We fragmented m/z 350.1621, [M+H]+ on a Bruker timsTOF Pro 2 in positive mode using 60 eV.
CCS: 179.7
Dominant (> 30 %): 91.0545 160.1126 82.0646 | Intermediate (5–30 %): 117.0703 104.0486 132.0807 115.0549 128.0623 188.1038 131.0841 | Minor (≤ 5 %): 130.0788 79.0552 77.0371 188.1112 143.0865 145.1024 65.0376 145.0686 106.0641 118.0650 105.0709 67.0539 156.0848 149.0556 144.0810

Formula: C19H19N5O2
Name: 2-(2-oxopiperidin-1-yl)-2-phenyl-N-{pyrazolo[1,5-a]pyrimidin-7-yl}acetamide
Smiles: O=C(Nc1ccnc2ccnn12)C(c1ccccc1)N1CCCCC1=O
